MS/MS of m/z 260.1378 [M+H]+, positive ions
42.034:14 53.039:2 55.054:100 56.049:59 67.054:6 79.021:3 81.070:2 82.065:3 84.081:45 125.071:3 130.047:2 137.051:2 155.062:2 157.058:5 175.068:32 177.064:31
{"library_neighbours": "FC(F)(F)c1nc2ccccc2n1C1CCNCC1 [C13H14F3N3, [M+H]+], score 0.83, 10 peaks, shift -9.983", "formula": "C12H16F3N3", "fragments": "177.064 C7H8F3N2+; 157.058 C7H7F2N2+; 84.081 C5H10N+; 67.054 C5H7+; 56.049 C3H6N+; 55.054 C4H7+; 42.034 C2H4N+", "diagnostic_ions": "84.081 = tetrahydropyridinium (piperidine type)", "rdbe": "5", "smiles": "CN(c1ccnc(C(F)(F)F)c1)C1CCNCC1", "instrument": "Orbitrap ID-X", "collision_energy": "NCE 60"}
